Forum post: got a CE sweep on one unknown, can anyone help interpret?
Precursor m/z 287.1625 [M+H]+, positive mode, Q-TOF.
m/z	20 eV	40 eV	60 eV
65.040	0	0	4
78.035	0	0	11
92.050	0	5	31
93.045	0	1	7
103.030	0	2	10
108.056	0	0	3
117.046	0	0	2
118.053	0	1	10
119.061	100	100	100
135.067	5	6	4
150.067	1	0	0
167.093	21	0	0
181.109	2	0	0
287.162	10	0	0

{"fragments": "167.093 C7H11N4O+, 119.061 C7H7N2+, 92.050 C6H6N+, 78.035 C5H4N+", "formula": "C14H18N6O", "smiles": "COC1CC(c2ncn[nH]2)N(Cc2cc(C#N)n(C)c2)C1", "name": "4-{[(2S,4R)-4-methoxy-2-(1H-1,2,4-triazol-5-yl)pyrrolidin-1-yl]methyl}-1-methyl-1H-pyrrole-2-carbonitrile"}
